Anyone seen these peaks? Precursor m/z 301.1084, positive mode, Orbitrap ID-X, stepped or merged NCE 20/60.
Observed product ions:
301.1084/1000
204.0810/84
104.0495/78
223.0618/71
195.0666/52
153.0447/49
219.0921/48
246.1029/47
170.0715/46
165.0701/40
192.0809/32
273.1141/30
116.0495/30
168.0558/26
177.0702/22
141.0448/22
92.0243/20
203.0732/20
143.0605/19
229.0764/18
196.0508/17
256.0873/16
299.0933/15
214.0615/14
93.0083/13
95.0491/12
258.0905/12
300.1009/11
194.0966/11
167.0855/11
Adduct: [M+H]+
Neutral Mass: 300.1011
Precursor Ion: C18H13N4O+
Fragments: 223.0618 C12H7N4O+; 195.0666 C11H7N4+
Neutral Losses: C6H6 (benzene) to 223.0618
Formula: C18H12N4O
Rdbe: 15
Groups: benzene ring, pyrimidine
Name: 6,7-diphenylpteridin-4-ol
Smiles: O=c1ncnc2[nH]c(-c3ccccc3)c(-c3ccccc3)nc1-2
